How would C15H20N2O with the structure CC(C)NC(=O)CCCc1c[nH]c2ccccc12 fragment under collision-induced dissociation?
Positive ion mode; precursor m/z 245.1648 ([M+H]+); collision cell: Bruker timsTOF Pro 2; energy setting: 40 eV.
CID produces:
86.061 6 C4H8NO+
103.055 3
115.055 4 C9H7+
127.055 5 C10H7+
130.066 100 C9H8N+
132.082 4 C9H10N+
143.074 22 C10H9N+
144.082 81 C10H10N+
158.097 16 C11H12N+
167.074 14 C12H9N+
168.082 28 C12H10N+
186.092 16 C12H12NO+
